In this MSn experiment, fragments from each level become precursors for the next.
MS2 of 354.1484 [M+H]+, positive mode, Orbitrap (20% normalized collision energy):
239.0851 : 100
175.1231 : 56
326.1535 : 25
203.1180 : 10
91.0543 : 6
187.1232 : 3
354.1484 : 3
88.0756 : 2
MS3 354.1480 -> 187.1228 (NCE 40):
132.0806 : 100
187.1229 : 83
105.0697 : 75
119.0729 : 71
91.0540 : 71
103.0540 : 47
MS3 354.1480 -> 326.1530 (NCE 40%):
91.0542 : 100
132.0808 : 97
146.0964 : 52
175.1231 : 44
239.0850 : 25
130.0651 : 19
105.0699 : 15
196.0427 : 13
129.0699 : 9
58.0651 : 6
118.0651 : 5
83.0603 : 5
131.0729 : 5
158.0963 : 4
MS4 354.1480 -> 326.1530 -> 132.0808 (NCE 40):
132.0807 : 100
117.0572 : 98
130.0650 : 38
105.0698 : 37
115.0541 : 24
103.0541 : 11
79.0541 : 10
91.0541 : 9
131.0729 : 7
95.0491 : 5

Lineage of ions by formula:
C16H24N3O4S+ -(C4H9NO4S)-> C12H15N2+
C16H24N3O4S+ -(CO)-> C15H24N3O3S+ -(C6H14N2O3S)-> C9H10N+
formula	C16H23N3O4S
smiles	O=C1NCCCN(S(=O)(=O)N2CCOCC2)C1Cc1ccccc1
